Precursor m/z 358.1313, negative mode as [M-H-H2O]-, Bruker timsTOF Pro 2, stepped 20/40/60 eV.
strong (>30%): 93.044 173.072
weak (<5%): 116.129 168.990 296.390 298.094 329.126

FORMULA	C20H19N5O3
SMILES	CC(=O)N1Cc2ccccc2CC1c1nc(-c2ccc(NC(N)=O)cc2)no1
